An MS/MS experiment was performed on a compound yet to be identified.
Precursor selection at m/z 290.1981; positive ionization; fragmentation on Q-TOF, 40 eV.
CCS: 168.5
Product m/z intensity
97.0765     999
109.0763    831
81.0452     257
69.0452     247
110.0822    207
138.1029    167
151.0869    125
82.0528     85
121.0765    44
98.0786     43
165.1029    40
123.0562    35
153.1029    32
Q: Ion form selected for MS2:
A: [M+H]+
Q: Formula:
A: C15H23N5O
Q: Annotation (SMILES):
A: CCn1cncc1CNCC1CCCOC1c1cn[nH]c1
Q: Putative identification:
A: [(1-ethyl-1H-imidazol-5-yl)methyl]({[(2R,3S)-2-(1H-pyrazol-4-yl)oxan-3-yl]methyl})amine
